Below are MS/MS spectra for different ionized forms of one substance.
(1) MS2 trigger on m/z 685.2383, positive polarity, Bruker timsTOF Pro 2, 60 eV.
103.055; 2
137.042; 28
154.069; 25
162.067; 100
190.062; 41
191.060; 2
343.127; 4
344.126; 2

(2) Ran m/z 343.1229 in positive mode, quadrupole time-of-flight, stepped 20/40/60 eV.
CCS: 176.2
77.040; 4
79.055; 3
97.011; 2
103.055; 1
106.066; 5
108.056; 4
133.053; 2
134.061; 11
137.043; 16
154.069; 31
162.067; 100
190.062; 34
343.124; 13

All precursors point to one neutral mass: 342.1155 from 685.2383 as [2M+H]+; 342.1156 from 343.1229 as [M+H]+.
Suggest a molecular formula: C17H18N4O2S
Peak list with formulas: from the [2M+H]+ precursor, 190.062 C9H8N3O2+; 162.067 C8H8N3O+; 154.069 C8H12NS+; 137.042 C8H9S+
Identify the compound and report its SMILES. Cc1[nH]c2ccnn2c(=O)c1CC(=O)N1CCCC1c1ccsc1
